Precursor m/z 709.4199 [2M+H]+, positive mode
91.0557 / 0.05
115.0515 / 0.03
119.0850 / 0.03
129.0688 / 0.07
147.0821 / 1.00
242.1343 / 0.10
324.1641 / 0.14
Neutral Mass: 354.2056
Formula: C20H26N4O2
Smiles: O=C1CCC(NCC=Cc2ccccc2OC)C(c2nccn2C)N1C
Instrument: Bruker timsTOF Pro 2
Collision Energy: 60 eV
